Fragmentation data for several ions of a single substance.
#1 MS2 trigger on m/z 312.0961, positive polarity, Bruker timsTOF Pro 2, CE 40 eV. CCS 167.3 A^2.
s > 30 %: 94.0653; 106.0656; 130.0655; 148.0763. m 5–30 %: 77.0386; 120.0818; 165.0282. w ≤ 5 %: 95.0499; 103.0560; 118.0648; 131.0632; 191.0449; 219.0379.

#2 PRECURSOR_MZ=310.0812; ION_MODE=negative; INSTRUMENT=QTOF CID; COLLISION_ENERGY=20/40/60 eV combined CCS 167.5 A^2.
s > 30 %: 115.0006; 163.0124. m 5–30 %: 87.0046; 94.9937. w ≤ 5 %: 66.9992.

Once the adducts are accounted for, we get 311.0888 from 312.0961 as [M+H]+; 311.0885 from 310.0812 as [M-H]-.
FORMULA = C14H12F3N3O2
FRAGMENTS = from the [M-H]- precursor, 163.0124 C5H2F3N2O-
NAME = 3-[6-oxo-3-(trifluoromethyl)-1,6-dihydropyridazin-1-yl]-N-phenylpropanamide
SMILES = O=C(CCn1nc(C(F)(F)F)ccc1=O)Nc1ccccc1
